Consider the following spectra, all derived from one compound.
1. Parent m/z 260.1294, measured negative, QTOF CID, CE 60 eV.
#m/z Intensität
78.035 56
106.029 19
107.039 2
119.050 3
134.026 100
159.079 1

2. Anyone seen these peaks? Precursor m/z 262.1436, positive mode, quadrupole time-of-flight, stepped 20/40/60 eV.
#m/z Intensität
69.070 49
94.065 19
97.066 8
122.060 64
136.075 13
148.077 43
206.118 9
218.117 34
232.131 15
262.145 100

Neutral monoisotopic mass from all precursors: 261.1367 from 260.1294 as [M-H]-, 261.1363 from 262.1436 as [M+H]+.
{"formula": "C15H19NO3", "fragments": "from the [M+H]+ precursor, 218.117 C13H16NO2+; 148.077 C9H10NO+; 122.060 C7H8NO+; 94.065 C6H8N+; 69.070 C5H9+", "smiles": "O=C(Nc1ccc(OC2COC2)cc1)C1CCCC1"}
